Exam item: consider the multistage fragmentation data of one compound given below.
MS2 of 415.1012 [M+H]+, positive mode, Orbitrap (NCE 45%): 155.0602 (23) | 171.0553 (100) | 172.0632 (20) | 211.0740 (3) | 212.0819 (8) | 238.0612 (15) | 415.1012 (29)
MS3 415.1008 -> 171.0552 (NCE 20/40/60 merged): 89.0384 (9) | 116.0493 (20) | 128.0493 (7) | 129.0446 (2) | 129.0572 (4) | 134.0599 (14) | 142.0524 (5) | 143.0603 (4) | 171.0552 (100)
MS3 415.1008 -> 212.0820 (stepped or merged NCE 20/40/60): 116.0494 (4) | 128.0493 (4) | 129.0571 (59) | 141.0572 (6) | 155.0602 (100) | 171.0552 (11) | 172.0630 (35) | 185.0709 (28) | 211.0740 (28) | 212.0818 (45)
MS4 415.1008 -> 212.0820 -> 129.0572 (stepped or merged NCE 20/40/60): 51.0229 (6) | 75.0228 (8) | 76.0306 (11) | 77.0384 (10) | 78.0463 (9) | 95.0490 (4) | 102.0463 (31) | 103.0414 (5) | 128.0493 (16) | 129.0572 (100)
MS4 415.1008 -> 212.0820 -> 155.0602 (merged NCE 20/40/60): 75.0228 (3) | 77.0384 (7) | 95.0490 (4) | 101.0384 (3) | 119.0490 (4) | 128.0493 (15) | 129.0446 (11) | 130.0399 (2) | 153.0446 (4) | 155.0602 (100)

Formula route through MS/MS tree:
C20H14F3N4O3+ -(C8H4F3NO2)-> C12H10N3O+ -(C3H3N2O)-> C9H7N+
C20H14F3N4O3+ -(C8H4F3NO2)-> C12H10N3O+ -(C2H3NO)-> C10H7N2+
Predicted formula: C20H13F3N4O3
Deduced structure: O=C(Cc1nnc(-c2ccc3ncccc3c2)o1)Nc1ccc(OC(F)(F)F)cc1
